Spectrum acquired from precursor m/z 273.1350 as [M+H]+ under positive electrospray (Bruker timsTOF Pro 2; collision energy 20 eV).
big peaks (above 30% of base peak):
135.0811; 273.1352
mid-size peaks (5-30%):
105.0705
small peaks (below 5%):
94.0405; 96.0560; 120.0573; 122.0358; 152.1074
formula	C14H16N4O2
fragments	135.0811 C9H11O+, 122.0358 C5H4N3O+, 105.0705 C8H9+, 94.0405 C4H4N3+
smiles	COc1ccccc1CCNC(=O)c1nccnc1N
